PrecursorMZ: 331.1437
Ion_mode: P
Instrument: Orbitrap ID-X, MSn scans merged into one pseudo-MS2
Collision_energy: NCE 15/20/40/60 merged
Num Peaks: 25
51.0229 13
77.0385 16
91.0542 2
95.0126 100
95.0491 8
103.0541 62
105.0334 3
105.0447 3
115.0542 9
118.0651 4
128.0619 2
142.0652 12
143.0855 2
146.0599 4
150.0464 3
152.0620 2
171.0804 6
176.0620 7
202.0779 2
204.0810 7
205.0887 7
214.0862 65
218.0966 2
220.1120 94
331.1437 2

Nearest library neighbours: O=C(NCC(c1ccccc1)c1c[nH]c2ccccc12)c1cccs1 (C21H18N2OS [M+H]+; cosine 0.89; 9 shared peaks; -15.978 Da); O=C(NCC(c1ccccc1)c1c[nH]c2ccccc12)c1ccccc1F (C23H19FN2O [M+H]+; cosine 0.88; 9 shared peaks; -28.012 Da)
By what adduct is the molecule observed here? [M+H]+
Which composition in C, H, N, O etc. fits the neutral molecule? C21H18N2O2
Top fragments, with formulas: 220.1120 C16H14N+; 214.0862 C13H12NO2+; 142.0652 C10H8N+; 115.0542 C9H7+; 103.0541 C8H7+; 95.0126 C5H3O2+; 77.0385 C6H5+; 51.0229 C4H3+
Diagnostic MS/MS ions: 77.0385 = phenyl
Candidate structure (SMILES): O=C(NCC(c1ccccc1)c1c[nH]c2ccccc12)c1ccco1
